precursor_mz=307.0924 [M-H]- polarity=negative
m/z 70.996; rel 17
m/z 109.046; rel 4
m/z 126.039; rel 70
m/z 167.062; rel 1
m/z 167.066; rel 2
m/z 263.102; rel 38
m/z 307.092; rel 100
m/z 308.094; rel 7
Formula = C15H17FN2O2S
Fragments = 263.102 C14H16FN2S-, 126.039 C6H8NS-, 109.046 C7H6F-
Neutral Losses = CO2 (carbon dioxide) to 263.102
Rdbe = 8
Smiles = CCc1nc(CN(C)Cc2ccc(F)cc2C(=O)O)cs1
Instrument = Bruker timsTOF Pro 2
Collision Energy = 20 eV
Ccs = 173.6
